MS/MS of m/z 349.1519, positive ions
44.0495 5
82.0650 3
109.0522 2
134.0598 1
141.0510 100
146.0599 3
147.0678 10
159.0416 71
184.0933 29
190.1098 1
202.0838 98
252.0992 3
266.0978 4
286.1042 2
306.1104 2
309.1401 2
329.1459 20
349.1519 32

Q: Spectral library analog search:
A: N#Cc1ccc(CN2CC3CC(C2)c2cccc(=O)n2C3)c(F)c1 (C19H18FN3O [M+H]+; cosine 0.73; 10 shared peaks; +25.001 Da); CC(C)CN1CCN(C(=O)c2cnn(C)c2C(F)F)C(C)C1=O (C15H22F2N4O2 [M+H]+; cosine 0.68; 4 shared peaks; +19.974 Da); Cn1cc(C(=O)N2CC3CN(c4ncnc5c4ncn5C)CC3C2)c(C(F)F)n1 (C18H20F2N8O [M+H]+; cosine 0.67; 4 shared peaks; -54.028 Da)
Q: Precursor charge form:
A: [M+H]+
Q: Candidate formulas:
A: C19H19F3N2O (-0.9 ppm), C13H27ClF2N2O2S (-1.0 ppm), C17H24N4S2 (+1.1 ppm), C12H26ClFN2O6 (-4.9 ppm); 33 CHNOPSFCl formulas within 5 ppm
Q: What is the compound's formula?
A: C19H19F3N2O
Q: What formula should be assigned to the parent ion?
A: C19H20F3N2O+
Q: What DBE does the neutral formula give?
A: 10
Q: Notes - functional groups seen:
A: tertiary amine, benzene ring, pyridine, piperidine, trifluoromethyl
Q: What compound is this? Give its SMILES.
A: O=c1cccc2n1CC1CC2CN(Cc2cccc(C(F)(F)F)c2)C1
Q: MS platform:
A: Orbitrap ID-X
Q: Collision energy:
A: 45% (normalized)
